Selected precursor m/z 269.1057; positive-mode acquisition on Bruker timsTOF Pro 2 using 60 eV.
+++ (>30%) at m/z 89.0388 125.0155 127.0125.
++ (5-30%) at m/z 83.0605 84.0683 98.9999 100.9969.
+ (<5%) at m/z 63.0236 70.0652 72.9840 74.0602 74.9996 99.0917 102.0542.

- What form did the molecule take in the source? [M+H]+
- Best-fit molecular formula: C13H17ClN2O2
- Anyone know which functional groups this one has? carboxylic acid; tertiary amine; benzene ring; piperazine; aryl chloride
- 2D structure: O=C(O)CN1CCN(Cc2cccc(Cl)c2)CC1
